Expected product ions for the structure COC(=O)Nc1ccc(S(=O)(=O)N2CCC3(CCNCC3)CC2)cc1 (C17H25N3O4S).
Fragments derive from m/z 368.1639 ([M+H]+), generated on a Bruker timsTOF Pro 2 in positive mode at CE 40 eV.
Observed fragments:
m/z 82.065:181 C5H8N+; 96.081:169 C6H10N+; 108.081:69 C7H10N+; 110.097:152 C7H12N+; 111.104:108 C7H13N+; 124.113:135 C8H14N+; 126.128:78 C8H16N+; 135.032:233 C7H5NO2+; 136.112:80 C9H14N+; 137.121:64 C9H15N+; 138.128:328 C9H16N+; 150.056:465 C8H8NO2+; 153.139:65 C9H17N2+; 166.050:395; 178.062:197; 214.018:1000 C8H8NO4S+; 216.015:72; 336.138:292 C16H22N3O3S+; 351.138:68 C17H23N2O4S+; 368.165:492 C17H26N3O4S+.
CCS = 198.4
